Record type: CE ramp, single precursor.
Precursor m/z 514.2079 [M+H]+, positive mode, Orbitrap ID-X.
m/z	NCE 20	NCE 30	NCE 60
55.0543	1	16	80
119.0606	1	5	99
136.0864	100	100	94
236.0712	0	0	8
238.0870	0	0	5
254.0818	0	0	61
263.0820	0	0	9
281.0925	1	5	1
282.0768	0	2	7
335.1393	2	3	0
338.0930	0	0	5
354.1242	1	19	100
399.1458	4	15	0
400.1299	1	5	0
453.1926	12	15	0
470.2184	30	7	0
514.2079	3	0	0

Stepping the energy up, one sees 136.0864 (C7H10N3+) lose its lead to 354.1242 (C22H16N3O2+).
{"fragments": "470.2184 C27H28N5O3+, 453.1926 C27H25N4O3+, 399.1458 C23H19N4O3+, 354.1242 C22H16N3O2+, 254.0818 C15H12NO3+, 136.0864 C7H10N3+, 119.0606 C7H7N2+, 55.0543 C4H7+", "formula": "C28H27N5O5", "class": "Benzene and substituted derivatives / Anilides", "smiles": "C1(CNC(=O)c2ccc(-c3cc(OC)c(C=C)cc3C(=O)Nc3ccc(C(=N)N)cc3)c(C(=O)O)n2)CC1", "name": "Avoralstat"}
